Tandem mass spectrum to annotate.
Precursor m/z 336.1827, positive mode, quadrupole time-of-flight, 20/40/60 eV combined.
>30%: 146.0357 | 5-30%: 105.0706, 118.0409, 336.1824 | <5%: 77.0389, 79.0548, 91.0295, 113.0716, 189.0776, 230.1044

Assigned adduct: [M+H]+. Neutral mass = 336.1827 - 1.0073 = 335.1754 Da.
There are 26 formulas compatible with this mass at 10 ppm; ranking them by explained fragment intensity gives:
C16H22FN5O2 -1.0 ppm, 100%
C19H21N5O +2.4 ppm, 100%
C17H26N3O2P -2.5 ppm, 100%
Tie-break: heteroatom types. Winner C19H21N5O (+2.4 ppm, RDBE 12); runner-up C16H22FN5O2 needs more element kinds.
MS2 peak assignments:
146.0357 C7H4N3O+, loss of C12H18N2
118.0409 C6H4N3+, loss of C13H18N2O
113.0716 C5H9N2O+, loss of C14H13N3
105.0706 C8H9+, loss of C11H13N5O
91.0295 C5H3N2+, loss of C14H19N3O
Rough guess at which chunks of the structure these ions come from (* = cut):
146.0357 *C(=O)c1cnn2cccnc12
118.0409 *c1cnn2cccnc12
113.0716 *C(=O)N1CCN(*)CC1
105.0706 *Cc1cccc(C)c1
Identified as Cc1cccc(CN2CCN(C(=O)c3cnn4cccnc34)CC2)c1 (molecular formula C19H21N5O).
